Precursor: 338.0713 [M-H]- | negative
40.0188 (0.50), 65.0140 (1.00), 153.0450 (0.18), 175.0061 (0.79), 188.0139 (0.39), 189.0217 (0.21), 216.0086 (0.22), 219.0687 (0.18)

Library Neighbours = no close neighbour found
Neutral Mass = 339.0786
Formula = C15H15ClFN3O3
Groups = carboxylic acid, amide, benzene ring, pyrazole, aryl fluoride, aryl chloride
Smiles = CCCN(Cc1c(F)cccc1Cl)C(=O)c1cc(C(=O)O)[nH]n1
Instrument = Orbitrap ID-X
Collision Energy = NCE 60%
